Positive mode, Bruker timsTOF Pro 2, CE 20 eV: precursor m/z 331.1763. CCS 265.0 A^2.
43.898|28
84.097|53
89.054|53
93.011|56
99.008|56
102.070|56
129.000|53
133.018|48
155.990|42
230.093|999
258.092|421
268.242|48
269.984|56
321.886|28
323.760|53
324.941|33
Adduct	[M+H]+
Formula	C17H22N4O3
Precursor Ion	C17H23N4O3+
Smiles	C(=O)(c1cc(-c2ccccn2)no1)N(CC)CC(=O)NC(C)(C)C
Name	N-tert-butyl-2-{N-ethyl-1-[3-(pyridin-2-yl)-1,2-oxazol-5-yl]formamido}acetamide
